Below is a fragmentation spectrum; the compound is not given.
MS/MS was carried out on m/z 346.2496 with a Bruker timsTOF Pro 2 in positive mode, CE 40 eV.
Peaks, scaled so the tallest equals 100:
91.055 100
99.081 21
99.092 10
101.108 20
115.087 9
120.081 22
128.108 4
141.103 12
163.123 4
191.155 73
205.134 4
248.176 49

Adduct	[M+H]+
Formula	C20H31N3O2
Smiles	C(=O)(CNC(=O)CC(C)(C)C)N1CCCN(Cc2ccccc2)CC1
